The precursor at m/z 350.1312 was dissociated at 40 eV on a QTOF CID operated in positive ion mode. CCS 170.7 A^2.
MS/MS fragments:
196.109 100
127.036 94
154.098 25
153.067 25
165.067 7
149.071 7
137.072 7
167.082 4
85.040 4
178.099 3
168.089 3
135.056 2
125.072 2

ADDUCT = [M+H]+
PRECURSOR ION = C17H18F2N3O3+
FORMULA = C17H17F2N3O3
GROUPS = amide, benzene ring, pyrrolidine, aryl fluoride
SMILES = Cc1nnc(C23COCC2CN(C(=O)Cc2cccc(F)c2F)C3)o1
